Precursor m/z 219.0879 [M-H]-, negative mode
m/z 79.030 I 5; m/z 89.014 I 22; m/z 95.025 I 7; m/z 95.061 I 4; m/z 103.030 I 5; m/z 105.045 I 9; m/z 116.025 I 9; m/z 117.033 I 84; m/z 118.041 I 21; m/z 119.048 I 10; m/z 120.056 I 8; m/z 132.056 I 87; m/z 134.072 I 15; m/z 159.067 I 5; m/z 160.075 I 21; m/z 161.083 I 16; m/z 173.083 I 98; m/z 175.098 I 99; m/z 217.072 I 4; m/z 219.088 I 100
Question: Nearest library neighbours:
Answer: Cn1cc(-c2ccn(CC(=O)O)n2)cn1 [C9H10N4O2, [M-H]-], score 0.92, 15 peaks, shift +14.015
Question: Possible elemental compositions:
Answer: C5H13ClN8 (0.0 ppm), C10H20OS2 (-1.7 ppm), C5H12F4N4O (+2.1 ppm), C10H12N4O2 (-3.9 ppm); 5 CHNOPSFCl formulas within 5 ppm
Question: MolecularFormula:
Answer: C10H12N4O2
Question: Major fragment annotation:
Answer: 175.098 C9H11N4-, 173.083 C9H9N4-, 161.083 C8H9N4-, 160.075 C8H8N4-, 159.067 C8H7N4-, 132.056 C7H6N3-, 95.025 C4H3N2O-, 89.014 C5HN2-
Question: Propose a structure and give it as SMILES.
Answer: n1(CC(=O)O)ccc(-c2cn(C)nc2C)n1
Question: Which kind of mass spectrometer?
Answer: Orbitrap ID-X
Question: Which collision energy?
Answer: stepped or merged NCE 15/20/30/60
